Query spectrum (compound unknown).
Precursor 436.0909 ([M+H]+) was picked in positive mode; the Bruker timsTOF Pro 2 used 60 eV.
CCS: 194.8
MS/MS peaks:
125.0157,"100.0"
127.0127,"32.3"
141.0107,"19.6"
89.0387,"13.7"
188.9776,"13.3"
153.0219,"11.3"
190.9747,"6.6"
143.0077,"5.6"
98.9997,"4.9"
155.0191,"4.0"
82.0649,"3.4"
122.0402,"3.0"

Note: [M+H]+ assumed; M = 436.0909 - 1.0073 = 435.0836 Da.
Formula: C20H19ClFN3O3S, +3.8 ppm, RDBE 12 (one of 274 candidates at 10 ppm).
Sub-formulas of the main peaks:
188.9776 C7H6ClO2S+, loss of C13H14FN3O
125.0157 C7H6Cl+, loss of C13H14FN3O3S; chlorobenzyl
89.0387 C7H5+, loss of C13H15ClFN3O3S
82.0649 C5H8N+, loss of C15H12ClFN2O3S
Structural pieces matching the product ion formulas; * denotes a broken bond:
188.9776 *S(=O)(=O)c1ccc(C)cc1Cl
125.0157 *c1ccc(C)cc1Cl
89.0387 *c1ccc(C)cc1*
82.0649 *C1CCCN(*)C1
Structure: Cc1ccc(S(=O)(=O)N2CCCC(c3nc(-c4ccc(F)cc4)no3)C2)c(Cl)c1 (C20H19ClFN3O3S).
